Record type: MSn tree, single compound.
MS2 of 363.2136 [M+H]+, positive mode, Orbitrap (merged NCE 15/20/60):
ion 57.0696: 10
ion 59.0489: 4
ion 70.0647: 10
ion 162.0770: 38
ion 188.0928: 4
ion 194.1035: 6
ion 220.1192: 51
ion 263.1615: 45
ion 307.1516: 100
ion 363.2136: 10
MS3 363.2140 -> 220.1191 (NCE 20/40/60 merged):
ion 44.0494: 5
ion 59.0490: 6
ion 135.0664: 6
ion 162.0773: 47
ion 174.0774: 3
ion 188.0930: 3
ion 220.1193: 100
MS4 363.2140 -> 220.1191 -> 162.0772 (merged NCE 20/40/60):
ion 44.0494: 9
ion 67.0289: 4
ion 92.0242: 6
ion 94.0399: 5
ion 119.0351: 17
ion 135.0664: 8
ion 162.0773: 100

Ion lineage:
C17H27N6O3+ -(C7H13NO2)-> C10H14N5O+ -(C3H6O)-> C7H8N5+
Molecular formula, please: C17H26N6O3
Top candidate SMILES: COCCn1cnc2c(N3CCN(C(=O)OC(C)(C)C)CC3)ncnc21
